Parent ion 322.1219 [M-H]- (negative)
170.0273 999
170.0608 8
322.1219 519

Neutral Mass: 323.1304
Formula: C15H21N3O3S
Class: Benzenoids > Benzene and substituted derivatives > Benzenesulfonamides
Smiles: Cc1ccc(S(=O)(=O)NC(=O)NN2CC3CCCC3C2)cc1
Name: gliclazide
Instrument: Orbitrap ID-X
Collision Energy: 20% (normalized)
